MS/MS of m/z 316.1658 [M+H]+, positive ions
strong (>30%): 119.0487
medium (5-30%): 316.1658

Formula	C17H21N3O3
Fragments	119.0487 C8H7O+
Groups	amide, imide, urea, benzene ring, piperidine
Smiles	c1ccc(C)c(C(=O)N2CCC3(CC2)C(=O)N(C)C(=O)N3C)c1
Name	1,3-dimethyl-8-(2-methylbenzoyl)-1,3,8-triazaspiro[4.5]decane-2,4-dione
Instrument	Orbitrap ID-X
Collision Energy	20% (normalized)
